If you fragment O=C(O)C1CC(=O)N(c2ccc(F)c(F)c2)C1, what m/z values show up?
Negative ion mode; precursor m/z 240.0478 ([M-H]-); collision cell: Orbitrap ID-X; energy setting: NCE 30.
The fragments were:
55.0187; 7 [C3H3O-]
67.0187; 15 [C4H3O-]
99.0086; 100 [C4H3O3-]
128.0316; 66 [C6H4F2N-]
154.0107; 11 [C7H2F2NO-]
156.0453; 2 [C10H6NO-]
182.0418; 2 [C9H6F2NO-]
196.0576; 99 [C10H8F2NO-]
210.0368; 10 [C10H6F2NO2-]
240.0475; 4 [C11H8F2NO3-]
